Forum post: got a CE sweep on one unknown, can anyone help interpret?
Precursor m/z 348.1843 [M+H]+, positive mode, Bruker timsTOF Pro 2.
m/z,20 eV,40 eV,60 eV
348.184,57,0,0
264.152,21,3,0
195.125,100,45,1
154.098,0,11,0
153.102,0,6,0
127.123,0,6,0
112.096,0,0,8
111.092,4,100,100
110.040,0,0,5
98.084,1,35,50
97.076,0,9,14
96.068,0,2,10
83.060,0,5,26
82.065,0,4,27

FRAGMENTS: 264.152 C14H19FN3O+, 111.092 C6H11N2+, 98.084 C5H10N2+, 97.076 C5H9N2+, 83.060 C4H7N2+, 82.065 C5H8N+
FORMULA: C17H22FN5O2
SMILES: Cc1noc(CN2CCN(CCC(=O)Nc3ccccc3F)CC2)n1
